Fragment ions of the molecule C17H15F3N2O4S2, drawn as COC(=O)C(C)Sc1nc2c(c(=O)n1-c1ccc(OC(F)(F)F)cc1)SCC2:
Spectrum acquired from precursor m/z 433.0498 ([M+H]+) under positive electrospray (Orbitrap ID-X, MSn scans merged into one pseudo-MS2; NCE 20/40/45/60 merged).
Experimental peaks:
[433.049,100] C17H16F3N2O4S2+, [154.032,41], [182.027,19], [313.025,18] C13H8F3N2O2S+, [44.979,18] CHS+, [169.973,18] C6H4NOS2+, [85.010,17], [347.012,14], [288.030,11], [401.023,11] C16H12F3N2O3S2+, [100.021,10], [141.978,10], [126.037,8], [145.019,7], [98.006,7], [287.022,7]
